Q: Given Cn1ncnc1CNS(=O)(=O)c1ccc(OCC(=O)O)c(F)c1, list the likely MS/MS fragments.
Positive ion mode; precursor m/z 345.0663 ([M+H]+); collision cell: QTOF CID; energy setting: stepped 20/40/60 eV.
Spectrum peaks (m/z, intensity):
m/z 345.0665 <100> C12H14FN4O5S+ | 96.0563 <26> | 232.9920 <22> C8H6FO5S+ | 127.0199 <18> | 123.0250 <12> C7H4FO+ | 95.0297 <11> C6H4F+ | 197.0367 <10> | 169.0305 <5> C8H6FO3+ | 327.0568 <5> C12H12FN4O4S+ | 93.0140 <4> C6H2F+ | 185.0253 <3> | 99.0247 <3> | 111.0673 <2> | 75.0232 <2> C6H3+ | 84.0563 <2> C3H6N3+ | 151.0201 <2> C8H4FO2+ | 139.0197 <2> C7H4FO2+ | 141.0349 <2> C7H6FO2+.
CCS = 177.2
